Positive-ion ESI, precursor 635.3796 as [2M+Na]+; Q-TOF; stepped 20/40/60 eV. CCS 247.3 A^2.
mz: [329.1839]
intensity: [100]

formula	C17H26N2O3
precursor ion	C34H52N4NaO6+
fragments	329.1839 C17H26N2NaO3+
